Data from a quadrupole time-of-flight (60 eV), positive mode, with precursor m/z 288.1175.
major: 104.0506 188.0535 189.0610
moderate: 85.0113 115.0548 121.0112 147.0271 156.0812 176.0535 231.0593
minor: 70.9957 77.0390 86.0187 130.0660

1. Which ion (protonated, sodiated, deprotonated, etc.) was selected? [M+H]+
2. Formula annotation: C15H17N3OS
3. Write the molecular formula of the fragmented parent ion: C15H18N3OS+
4. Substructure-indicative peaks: 77.0390 = phenyl
5. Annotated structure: Cc1nc(-c2ccccc2)sc1CNC(=O)NC1CC1
